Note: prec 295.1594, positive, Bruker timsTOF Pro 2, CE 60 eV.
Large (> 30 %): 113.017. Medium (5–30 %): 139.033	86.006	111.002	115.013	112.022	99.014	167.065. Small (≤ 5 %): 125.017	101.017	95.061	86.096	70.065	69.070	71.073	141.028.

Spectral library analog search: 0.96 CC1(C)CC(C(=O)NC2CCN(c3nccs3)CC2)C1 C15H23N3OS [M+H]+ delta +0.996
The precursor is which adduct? [M+H]+
Candidate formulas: C14H22N4OS (+2.3 ppm), C12H24FN2O3P (+4.3 ppm), C18H24ClF (-10.0 ppm); 21 CHNOPSFCl formulas within 10 ppm
Write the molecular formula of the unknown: C14H22N4OS
Candidate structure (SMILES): CC1(C)CC1NC(=O)NC1CCN(c2nccs2)CC1
